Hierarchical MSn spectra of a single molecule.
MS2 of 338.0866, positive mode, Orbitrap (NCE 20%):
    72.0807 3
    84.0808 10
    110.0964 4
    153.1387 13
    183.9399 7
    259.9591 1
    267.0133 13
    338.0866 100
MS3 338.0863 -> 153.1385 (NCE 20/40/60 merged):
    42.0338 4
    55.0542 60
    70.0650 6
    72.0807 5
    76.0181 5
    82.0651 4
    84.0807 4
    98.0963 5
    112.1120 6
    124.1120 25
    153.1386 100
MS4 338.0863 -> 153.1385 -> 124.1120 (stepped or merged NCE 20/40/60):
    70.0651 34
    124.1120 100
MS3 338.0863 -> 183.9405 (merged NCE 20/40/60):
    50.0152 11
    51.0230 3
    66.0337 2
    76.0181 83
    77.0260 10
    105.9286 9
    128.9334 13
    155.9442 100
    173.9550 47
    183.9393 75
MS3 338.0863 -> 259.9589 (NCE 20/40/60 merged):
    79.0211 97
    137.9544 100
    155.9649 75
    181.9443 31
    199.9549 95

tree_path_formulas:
C15H21BrN3O+ -(C6H4BrNO)-> C9H17N2+ -(CH3N)-> C8H14N+
C15H21BrN3O+ -(C9H18N2)-> C6H3BrNO+
ADDUCT	[M+H]+
FORMULA	C15H20BrN3O
SMILES	O=C(c1cncc(Br)c1)N1CCC(N2CCCC2)CC1
